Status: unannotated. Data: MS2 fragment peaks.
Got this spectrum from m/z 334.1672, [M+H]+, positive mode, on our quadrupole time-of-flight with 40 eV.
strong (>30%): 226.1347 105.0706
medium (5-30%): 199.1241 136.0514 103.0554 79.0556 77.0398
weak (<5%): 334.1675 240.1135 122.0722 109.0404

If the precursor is [M+H]+, then M = 334.1672 - 1.0073 = 333.1599 Da.
34 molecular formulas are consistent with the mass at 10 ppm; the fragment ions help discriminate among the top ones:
C16H20FN5O2 -0.5 ppm, 100%
C17H24N3O2P -2.1 ppm, 100%
C19H19N5O +2.9 ppm, 100%
C11H23N7O3S +4.8 ppm, 100%
C16H23N5OS -7.2 ppm, 100%
Equal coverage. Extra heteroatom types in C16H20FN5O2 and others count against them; C19H19N5O stands (+2.9 ppm, RDBE 13).
The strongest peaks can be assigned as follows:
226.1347 C14H16N3+, loss of C5H4N2O
199.1241 C13H15N2+, loss of C6H5N3O
136.0514 C6H6N3O+, loss of C13H14N2
105.0706 C8H9+, loss of C11H11N5O
103.0554 C8H7+, loss of C11H13N5O
79.0556 C6H7+, loss of C13H13N5O
77.0398 C6H5+, loss of C13H15N5O; phenyl
Cleavage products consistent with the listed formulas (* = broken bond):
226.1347 *N1CCc2c(ncn2CCc2ccccc2)C1
105.0706 *CCc1ccccc1
103.0554 *CCc1ccccc1
79.0556 *c1ccccc1
The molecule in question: 4-[1-(2-phenylethyl)-1H,4H,5H,6H,7H-imidazo[4,5-c]pyridine-5-carbonyl]pyridazine (C19H19N5O), SMILES O=C(c1ccnnc1)N1CCc2c(ncn2CCc2ccccc2)C1.
